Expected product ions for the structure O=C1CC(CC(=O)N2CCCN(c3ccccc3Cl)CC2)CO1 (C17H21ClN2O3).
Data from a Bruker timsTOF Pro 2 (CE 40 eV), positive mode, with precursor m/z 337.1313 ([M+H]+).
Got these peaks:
S (over 30%)	140.0268 [C7H7ClN+]; 154.0425 [C8H9ClN+]; 166.0426 [C9H9ClN+]; 168.0582 [C9H11ClN+]; 170.0819 [C8H12NO3+]; 184.0975 [C9H14NO3+]; 209.0845 [C11H14ClN2+]; 337.1318 [C17H22ClN2O3+]
